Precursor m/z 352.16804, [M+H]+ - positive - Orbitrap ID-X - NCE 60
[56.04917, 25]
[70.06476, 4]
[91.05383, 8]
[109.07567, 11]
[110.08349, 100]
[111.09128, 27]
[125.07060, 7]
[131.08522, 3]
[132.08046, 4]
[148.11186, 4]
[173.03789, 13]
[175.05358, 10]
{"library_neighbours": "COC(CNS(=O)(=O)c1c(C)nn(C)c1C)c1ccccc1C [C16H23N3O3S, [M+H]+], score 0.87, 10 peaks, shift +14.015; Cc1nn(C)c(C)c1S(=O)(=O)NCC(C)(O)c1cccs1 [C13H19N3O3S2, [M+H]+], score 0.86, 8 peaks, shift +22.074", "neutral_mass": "351.1617", "formula": "C17H25N3O3S", "smiles": "C(NS(=O)(=O)c1c(C)nn(C)c1C)C(CC)(OC)c1ccccc1", "name": "N-(2-methoxy-2-phenylbutyl)-1,3,5-trimethyl-1H-pyrazole-4-sulfonamide"}
